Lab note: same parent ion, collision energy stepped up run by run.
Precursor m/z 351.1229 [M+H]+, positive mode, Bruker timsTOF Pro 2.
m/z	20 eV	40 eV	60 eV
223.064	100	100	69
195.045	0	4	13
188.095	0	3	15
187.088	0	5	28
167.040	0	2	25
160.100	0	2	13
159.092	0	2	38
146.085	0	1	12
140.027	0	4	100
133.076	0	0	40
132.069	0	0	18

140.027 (C7H7ClN+) becomes the base peak at high energy, while 223.064 (C11H12ClN2O+) holds that role at low energy.
{"fragments": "223.064 C11H12ClN2O+, 167.040 C8H8ClN2+, 160.100 C10H12N2+, 159.092 C10H11N2+, 140.027 C7H7ClN+, 133.076 C8H9N2+, 132.069 C8H8N2+", "formula": "C16H19ClN4O3", "smiles": "CC(OC)c1noc(CNc2cc(N3CCCC3=O)ccc2Cl)n1"}
